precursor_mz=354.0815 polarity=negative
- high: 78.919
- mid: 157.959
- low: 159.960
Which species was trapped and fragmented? [M-H]-. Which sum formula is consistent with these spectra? C15H22BrN3O2. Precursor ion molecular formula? C15H21BrN3O2-. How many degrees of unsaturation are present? 6. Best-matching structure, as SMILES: Cn1cc(Br)cc1C(=O)NC1CCCC1N1CCC(O)C1. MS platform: Bruker timsTOF Pro 2. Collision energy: 60 eV. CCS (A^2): 177.2.
